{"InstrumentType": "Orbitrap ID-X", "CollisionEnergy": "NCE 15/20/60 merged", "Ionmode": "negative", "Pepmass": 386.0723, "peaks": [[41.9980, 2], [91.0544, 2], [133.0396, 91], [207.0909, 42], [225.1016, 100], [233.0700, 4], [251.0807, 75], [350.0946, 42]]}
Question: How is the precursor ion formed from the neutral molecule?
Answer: [M+Cl]-
Question: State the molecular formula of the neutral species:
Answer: C19H17N3O2S
Question: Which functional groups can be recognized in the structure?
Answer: amide, urea, benzene ring, thiophene
Question: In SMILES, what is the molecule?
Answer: Cc1ccccc1C(=O)Nc1ccccc1NC(=O)Nc1cccs1
